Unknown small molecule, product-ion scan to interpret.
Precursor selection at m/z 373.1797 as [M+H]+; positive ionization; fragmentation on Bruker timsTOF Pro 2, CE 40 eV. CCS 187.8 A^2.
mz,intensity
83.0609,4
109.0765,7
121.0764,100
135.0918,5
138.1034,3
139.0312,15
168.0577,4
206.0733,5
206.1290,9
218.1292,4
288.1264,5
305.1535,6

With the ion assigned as [M+H]+, the free molecule has mass 373.1797 - 1.0073 = 372.1724.
Taking C20H25ClN4O from the 79 candidates at 10 ppm (+2.0 ppm error, RDBE 10).
The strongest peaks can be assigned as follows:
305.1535 C16H22ClN4+, loss of C4H4O
288.1264 C16H19ClN3+, loss of C4H7NO
206.1290 C11H16N3O+, loss of C9H10ClN
206.0733 C12H13ClN+, loss of C8H13N3O
139.0312 C8H8Cl+, loss of C12H18N4O
135.0918 C8H11N2+, loss of C12H15ClN2O
121.0764 C7H9N2+, loss of C13H17ClN2O
109.0765 C6H9N2+, loss of C14H17ClN2O
83.0609 C4H7N2+, loss of C16H19ClN2O
Substructures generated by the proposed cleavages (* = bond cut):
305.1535 *NC1CN(CCc2ccc(Cl)cc2)CC1c1nccn1C
288.1264 *C1CN(CCc2ccc(Cl)cc2)CC1c1nccn1C
206.0733 *C1CN(CCc2ccc(Cl)cc2)CC1*
139.0312 *CCc1ccc(Cl)cc1
Record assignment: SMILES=C1(NC(=O)C2CC2)CN(CCc2ccc(Cl)cc2)CC1c1nccn1C; formula=C20H25ClN4O
